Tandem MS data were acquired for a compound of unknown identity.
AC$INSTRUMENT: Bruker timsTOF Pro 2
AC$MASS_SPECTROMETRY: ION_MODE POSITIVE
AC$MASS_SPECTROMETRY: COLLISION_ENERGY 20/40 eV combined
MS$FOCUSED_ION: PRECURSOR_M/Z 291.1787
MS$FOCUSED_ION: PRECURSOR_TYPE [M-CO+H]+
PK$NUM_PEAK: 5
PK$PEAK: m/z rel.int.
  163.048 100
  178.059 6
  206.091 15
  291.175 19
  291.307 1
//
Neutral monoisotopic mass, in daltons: 318.1667. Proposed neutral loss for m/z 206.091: C5H11N. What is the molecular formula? C14H21F3N4O. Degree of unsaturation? 5. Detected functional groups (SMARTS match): lactam, tertiary amine, piperazine, pyrazole, trifluoromethyl. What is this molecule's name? 3-(2-methylpropyl)-4-{[1-(2,2,2-trifluoroethyl)-1H-pyrazol-3-yl]methyl}piperazin-2-one. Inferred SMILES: CC(C)CC1C(=O)NCCN1Cc1ccn(CC(F)(F)F)n1.
